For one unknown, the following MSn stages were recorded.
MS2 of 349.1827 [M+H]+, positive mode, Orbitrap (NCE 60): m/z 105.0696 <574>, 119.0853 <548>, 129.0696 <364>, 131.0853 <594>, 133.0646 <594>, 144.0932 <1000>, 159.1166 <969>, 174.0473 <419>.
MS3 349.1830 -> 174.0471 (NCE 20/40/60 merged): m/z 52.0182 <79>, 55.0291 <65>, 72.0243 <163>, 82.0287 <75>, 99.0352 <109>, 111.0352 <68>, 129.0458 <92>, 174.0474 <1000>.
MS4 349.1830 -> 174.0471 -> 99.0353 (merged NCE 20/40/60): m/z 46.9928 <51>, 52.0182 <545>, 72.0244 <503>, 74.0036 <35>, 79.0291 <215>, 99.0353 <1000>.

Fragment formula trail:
C18H23F2N4O+ -(C12H17N)-> C6H6F2N3O+
1. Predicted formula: C18H22F2N4O
2. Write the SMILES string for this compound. Cc1cc(C)cc(C2CCN(C(=O)Nc3cnn(CC(F)F)c3)C2)c1
